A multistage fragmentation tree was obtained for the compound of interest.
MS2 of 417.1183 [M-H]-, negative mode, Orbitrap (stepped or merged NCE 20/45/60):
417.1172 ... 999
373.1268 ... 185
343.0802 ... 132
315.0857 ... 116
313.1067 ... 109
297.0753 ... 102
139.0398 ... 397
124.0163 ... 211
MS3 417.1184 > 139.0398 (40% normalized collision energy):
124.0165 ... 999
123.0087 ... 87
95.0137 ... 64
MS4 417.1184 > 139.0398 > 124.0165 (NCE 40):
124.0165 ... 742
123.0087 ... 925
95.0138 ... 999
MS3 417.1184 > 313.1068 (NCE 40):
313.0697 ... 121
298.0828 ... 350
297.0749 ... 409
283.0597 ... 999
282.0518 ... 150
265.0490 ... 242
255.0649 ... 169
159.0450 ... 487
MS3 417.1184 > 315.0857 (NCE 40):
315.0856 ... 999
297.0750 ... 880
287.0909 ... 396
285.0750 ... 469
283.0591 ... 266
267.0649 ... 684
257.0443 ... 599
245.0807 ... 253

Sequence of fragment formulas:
C21H21O9- -(C14H14O6)-> C7H7O3- -(CH3)-> C6H4O3-
C21H21O9- -(C3H4O4)-> C18H17O5-
C21H21O9- -(C4H6O3)-> C17H15O6-
FORMULA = C21H22O9
CLASS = Aryltetralin lignans
SMILES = COc1cc(C2c3cc4c(c(O)c3CC(CO)C2C(=O)O)OCO4)cc(OC)c1O
